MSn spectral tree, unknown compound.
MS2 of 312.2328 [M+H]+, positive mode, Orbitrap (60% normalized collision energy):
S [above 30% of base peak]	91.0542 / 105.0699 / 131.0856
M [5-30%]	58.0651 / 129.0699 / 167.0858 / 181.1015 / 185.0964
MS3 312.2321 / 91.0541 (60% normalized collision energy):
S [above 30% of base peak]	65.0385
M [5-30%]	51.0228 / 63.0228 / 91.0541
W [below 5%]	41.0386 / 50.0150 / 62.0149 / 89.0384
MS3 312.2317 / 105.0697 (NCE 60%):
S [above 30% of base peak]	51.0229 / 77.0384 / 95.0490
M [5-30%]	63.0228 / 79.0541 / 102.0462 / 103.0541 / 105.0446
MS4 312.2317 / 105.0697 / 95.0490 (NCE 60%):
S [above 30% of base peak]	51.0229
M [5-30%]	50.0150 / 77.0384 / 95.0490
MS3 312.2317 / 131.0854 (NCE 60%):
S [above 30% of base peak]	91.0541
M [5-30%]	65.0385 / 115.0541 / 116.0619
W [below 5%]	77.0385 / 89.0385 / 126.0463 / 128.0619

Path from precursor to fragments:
C21H30NO+, minus C14H23NO gives C7H7+
C21H30NO+, minus C13H21NO gives C8H9+
C21H30NO+, minus C11H19NO gives C10H11+
- Anyone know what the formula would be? C21H29NO
- Deduced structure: CN(C)CCCC(C)(O)C(Cc1ccccc1)c1ccccc1
